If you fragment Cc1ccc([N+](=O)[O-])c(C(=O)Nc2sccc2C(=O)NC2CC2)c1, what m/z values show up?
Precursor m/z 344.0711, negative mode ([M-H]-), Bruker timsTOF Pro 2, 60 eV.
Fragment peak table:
182.061  4%
150.997  19% "C6H3N2OS-"
123.985  10% "C5H2NOS-"
121.994  100% "C5H2N2S-"
107.992  13% "C5H2NS-"
106.042  10%
104.050  5% "C7H6N-"
97.000  7% "C4H3NS-"
95.992  39% "C4H2NS-"
89.015  71%
81.976  15%
80.980  7% "C4HS-"
Ion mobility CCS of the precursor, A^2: 179.7
